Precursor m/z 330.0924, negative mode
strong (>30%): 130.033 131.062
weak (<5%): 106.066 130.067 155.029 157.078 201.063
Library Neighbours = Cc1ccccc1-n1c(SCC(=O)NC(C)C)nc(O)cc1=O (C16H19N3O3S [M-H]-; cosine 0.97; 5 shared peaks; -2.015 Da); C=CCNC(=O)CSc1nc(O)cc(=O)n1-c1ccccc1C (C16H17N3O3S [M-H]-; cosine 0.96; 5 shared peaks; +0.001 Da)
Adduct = [M-H]-
Neutral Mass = 331.0991
Formula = C16H17N3O3S
Smiles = O=c1cc(O)nc(SCC(=O)NC2CC2)n1-c1ccccc1C
Instrument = Bruker timsTOF Pro 2
Collision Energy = 40 eV
Ccs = 178.0
